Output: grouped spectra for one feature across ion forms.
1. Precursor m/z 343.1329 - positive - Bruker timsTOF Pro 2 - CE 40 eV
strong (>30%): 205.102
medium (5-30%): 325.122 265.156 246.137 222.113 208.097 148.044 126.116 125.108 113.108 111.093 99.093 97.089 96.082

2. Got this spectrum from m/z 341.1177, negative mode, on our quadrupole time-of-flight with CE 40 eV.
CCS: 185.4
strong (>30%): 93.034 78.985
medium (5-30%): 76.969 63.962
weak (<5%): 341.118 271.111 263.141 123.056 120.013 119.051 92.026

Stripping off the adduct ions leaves 342.1256 from 343.1329 as [M+H]+; 342.1250 from 341.1177 as [M-H]-.
Q: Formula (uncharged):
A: C15H22N2O5S
Q: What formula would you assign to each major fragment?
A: from the [M-H]- precursor, 263.141 C14H19N2O3-; 93.034 C6H5O-; 78.985 CH3O2S-; 76.969 CHO2S-; 63.962 O2S-
Q: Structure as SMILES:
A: CS(=O)(=O)N1CCCN(CCOc2cccc(C(=O)O)c2)CC1
